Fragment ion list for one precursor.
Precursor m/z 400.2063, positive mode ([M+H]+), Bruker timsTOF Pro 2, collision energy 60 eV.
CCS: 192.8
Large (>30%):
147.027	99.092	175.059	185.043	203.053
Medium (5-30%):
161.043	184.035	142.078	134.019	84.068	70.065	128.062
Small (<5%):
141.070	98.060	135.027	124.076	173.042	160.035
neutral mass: 399.1980
fragments: 203.053 C12H11OS+, 185.043 C12H9S+, 184.035 C12H8S+, 175.059 C11H11S+, 161.043 C10H9S+, 147.027 C9H7S+, 134.019 C8H6S+, 99.092 C5H11N2+
formula: C22H29N3O2S
groups: amide, tertiary amine, benzene ring, piperazine, pyrrolidine, thiophene
smiles: O=C(CCCc1csc2ccccc12)N1CCN(CC(=O)N2CCCC2)CC1
name: 4-(1-benzothiophen-3-yl)-1-{4-[2-oxo-2-(pyrrolidin-1-yl)ethyl]piperazin-1-yl}butan-1-one
